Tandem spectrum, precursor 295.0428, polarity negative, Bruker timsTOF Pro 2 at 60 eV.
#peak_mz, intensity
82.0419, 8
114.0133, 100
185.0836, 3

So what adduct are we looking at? [M-H]-. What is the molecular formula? C12H13ClN4OS. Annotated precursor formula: C12H12ClN4OS-. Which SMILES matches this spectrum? Cc1ccc(Cl)cc1NC(=O)CSc1ncnn1C. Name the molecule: N-(5-chloro-2-methylphenyl)-2-[(1-methyl-1H-1,2,4-triazol-5-yl)sulfanyl]acetamide.
